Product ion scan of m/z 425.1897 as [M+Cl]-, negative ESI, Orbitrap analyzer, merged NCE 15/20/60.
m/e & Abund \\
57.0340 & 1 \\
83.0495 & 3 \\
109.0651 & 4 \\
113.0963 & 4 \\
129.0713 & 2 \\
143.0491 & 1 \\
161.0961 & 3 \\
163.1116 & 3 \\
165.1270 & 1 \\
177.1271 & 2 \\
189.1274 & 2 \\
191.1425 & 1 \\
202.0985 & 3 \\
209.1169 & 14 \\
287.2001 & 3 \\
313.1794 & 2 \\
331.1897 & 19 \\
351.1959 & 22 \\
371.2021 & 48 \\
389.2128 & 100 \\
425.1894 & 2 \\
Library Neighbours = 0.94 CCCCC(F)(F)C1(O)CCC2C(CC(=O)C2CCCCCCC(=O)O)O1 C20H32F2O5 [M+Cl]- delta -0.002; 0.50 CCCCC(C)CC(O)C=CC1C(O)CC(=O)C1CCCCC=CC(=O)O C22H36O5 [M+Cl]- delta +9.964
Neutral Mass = 390.2218
Candidate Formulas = C20H32F2O5 (-3.8 ppm), C10H31ClN10O4 (-3.9 ppm), C17H35N4O2PS (-3.9 ppm); 29 CHNOPSFCl formulas within 5 ppm
Formula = C20H32F2O5
Neutral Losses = ClH (hydrogen chloride) to 389.2128
Class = Eicosanoids
Name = Prostan-1-oic acid, 16,16-difluoro-11-hydroxy-9,15-dioxo-, (11alpha)-
Smiles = C(=O)(CCC1C(O)CC(=O)C1CCCCCCC(=O)O)C(F)(F)CCCC
